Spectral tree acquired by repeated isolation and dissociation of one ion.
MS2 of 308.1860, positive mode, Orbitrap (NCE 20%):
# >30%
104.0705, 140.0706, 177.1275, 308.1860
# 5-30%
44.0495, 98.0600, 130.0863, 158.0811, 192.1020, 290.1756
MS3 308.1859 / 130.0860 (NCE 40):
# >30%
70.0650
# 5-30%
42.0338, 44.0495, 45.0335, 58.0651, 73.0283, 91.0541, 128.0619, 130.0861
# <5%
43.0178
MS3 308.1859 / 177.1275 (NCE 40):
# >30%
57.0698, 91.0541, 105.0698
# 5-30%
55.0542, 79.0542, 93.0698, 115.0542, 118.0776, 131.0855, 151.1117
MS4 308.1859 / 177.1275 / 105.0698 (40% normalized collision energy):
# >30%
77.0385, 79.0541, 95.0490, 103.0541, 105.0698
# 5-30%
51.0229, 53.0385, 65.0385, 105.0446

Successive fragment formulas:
C17H26NO4+, minus C11H14O2 gives C6H12NO2+
C17H26NO4+, minus C5H9NO3 gives C12H17O+, minus C4H8O gives C8H9+
Ion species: [M+H]+. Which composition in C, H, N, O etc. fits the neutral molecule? C17H25NO4. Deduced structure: CC(Oc1cccc(C(C)(C)C)c1)C(=O)N(C)CCC(=O)O.
